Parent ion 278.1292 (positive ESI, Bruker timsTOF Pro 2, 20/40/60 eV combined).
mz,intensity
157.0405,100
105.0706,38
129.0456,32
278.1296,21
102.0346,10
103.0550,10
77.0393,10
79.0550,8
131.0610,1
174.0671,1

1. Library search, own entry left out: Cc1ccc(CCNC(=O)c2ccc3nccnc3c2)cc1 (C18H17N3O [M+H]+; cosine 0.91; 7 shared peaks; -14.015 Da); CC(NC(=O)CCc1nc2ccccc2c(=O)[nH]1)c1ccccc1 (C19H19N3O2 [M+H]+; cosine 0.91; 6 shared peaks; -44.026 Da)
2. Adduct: [M+H]+
3. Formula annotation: C17H15N3O
4. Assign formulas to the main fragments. 157.0405 C9H5N2O+; 129.0456 C8H5N2+; 105.0706 C8H9+; 103.0550 C8H7+; 77.0393 C6H5+
5. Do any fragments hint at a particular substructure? 77.0393 = phenyl
6. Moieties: amide; benzene ring
7. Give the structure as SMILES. O=C(NCCc1ccccc1)c1ccc2nccnc2c1
